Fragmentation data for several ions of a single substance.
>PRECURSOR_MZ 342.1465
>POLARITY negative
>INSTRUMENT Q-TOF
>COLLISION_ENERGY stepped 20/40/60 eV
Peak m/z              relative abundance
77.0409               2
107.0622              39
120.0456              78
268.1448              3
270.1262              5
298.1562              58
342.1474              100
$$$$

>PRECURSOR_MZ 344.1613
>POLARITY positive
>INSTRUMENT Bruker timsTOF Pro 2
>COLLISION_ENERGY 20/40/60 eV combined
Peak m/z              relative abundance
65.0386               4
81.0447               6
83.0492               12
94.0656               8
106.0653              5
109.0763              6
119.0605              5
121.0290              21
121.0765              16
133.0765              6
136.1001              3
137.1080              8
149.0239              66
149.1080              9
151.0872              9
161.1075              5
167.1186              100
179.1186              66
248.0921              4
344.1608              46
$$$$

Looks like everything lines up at 343.1538 from 342.1465 as [M-H]-, 343.1540 from 344.1613 as [M+H]+ neutral.
Question: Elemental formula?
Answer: C18H21N3O4
Question: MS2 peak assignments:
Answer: from the [M-H]- precursor, 298.1562 C17H20N3O2-, 270.1262 C15H16N3O2-, 120.0456 C7H6NO-, 107.0622 C6H7N2-
Question: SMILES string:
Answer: CCn1nccc1C1OCCC1CNC(=O)c1cccc(C(=O)O)c1
